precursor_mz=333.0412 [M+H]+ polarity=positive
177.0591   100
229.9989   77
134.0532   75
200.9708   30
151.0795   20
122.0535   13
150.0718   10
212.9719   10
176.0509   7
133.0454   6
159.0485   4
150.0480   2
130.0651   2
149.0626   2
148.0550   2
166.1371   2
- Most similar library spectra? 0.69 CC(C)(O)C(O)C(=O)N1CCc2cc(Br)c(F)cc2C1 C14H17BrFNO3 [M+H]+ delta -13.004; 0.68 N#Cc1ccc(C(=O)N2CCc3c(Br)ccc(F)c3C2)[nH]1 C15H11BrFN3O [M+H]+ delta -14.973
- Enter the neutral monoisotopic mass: 332.0336
- From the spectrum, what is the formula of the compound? C13H15BrF2N2O
- Key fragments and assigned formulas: 200.9708 C8H7BrF+, 177.0591 C10H8FNO+, 134.0532 C9H7F+
- Which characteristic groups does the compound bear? urea; benzene ring; aryl fluoride; aryl bromide
- Structure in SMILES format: O=C(NCCCF)N1CCc2c(Br)ccc(F)c2C1
- MS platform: Bruker timsTOF Pro 2
- Energy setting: 40 eV
- CCS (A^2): 163.8
